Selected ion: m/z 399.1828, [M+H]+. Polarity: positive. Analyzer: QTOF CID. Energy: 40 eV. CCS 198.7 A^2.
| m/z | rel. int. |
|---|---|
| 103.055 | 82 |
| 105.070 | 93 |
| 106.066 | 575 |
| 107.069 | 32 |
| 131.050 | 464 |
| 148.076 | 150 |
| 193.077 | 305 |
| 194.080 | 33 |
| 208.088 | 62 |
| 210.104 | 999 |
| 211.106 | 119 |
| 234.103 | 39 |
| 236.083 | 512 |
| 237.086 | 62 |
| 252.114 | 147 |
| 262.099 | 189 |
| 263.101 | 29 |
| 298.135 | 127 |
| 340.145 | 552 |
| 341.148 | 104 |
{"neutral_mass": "398.1743", "formula": "C24H22N4O2", "fragments": "340.145 C22H18N3O+; 236.083 C14H10N3O+; 210.104 C13H12N3+; 131.050 C9H7O+; 106.066 C7H8N+", "smiles": "CC(=O)NC(CC(=O)Nc1cccc(-c2nc3ccccc3[nH]2)c1)c1ccccc1", "name": "N-[3-(1H-1,3-benzodiazol-2-yl)phenyl]-3-acetamido-3-phenylpropanamide"}
